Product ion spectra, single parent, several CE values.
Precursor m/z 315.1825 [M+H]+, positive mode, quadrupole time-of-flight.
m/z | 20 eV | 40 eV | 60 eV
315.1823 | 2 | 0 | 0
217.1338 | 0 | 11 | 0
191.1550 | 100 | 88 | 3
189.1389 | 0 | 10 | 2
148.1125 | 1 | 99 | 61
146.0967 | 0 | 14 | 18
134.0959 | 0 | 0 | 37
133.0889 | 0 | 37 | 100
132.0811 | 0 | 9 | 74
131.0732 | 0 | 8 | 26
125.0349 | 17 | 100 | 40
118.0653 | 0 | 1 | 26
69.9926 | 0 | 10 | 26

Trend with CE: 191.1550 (C12H19N2+) dominant early, 133.0889 (C9H11N+) dominant late.
{"fragments": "217.1338 C13H17N2O+, 191.1550 C12H19N2+, 189.1389 C12H17N2+, 148.1125 C10H14N+, 146.0967 C10H12N+, 133.0889 C9H11N+, 132.0811 C9H10N+, 131.0732 C9H9N+", "formula": "C17H22N4O2", "smiles": "c1ccc(N2CCN(C(=O)Nc3cc(C)on3)CC2)c(C)c1C"}
